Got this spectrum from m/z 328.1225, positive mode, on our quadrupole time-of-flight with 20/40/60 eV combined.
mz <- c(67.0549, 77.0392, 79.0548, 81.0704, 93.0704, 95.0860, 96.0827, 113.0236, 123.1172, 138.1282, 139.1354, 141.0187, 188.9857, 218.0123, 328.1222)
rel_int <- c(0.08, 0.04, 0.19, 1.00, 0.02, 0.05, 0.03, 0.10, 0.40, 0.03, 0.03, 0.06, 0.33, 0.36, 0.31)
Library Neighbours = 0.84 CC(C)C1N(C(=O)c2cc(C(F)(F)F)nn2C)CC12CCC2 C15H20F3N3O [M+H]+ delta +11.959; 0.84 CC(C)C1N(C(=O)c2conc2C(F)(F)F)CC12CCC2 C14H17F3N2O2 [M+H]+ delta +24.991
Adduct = [M+H]+
Neutral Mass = 327.1140
Formula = C15H21NO5S
Fragments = 218.0123 C7H8NO5S+; 123.1172 C9H15+; 81.0704 C6H9+
Smiles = COC(=O)c1coc(S(=O)(=O)N2CCCC3(CCCC3)C2)c1
